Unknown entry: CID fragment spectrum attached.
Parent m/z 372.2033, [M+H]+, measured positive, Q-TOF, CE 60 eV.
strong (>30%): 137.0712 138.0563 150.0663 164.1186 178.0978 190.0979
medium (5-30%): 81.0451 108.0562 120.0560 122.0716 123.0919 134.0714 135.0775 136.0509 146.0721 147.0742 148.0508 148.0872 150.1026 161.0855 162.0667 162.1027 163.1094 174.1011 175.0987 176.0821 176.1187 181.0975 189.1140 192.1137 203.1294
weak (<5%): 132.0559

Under [M+H]+, neutral M equals 372.2033 - 1.0073 = 371.1960 Da.
Only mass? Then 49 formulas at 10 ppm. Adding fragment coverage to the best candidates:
C19H25N5O3 +0.8 ppm, 100%
C16H26FN5O4 -2.3 ppm, 100%
C14H26ClN9O +3.1 ppm, 96%
C13H26N9O2P +3.5 ppm, 100%
C17H30N3O4P -3.7 ppm, 99%
Result: C19H25N5O3 (+0.8 ppm, RDBE 10). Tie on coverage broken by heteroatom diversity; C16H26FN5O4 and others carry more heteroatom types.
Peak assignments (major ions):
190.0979 C10H12N3O+, loss of C9H14N2O2
178.0978 C9H12N3O+, loss of C10H14N2O2
150.0663 C7H8N3O+, loss of C12H18N2O2
138.0563 C7H8NO2+, loss of C12H18N4O
137.0712 C7H9N2O+, loss of C12H17N3O2
Possible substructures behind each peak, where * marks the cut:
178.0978 *OC(*)c1ccnc(N2CCCC2)n1
138.0563 *C(=O)c1cc(C(C)C)on1
Formula C19H25N5O3 - structure CC(C)c1cc(C(=O)N2CCOC(c3ccnc(N4CCCC4)n3)C2)no1.
Alternative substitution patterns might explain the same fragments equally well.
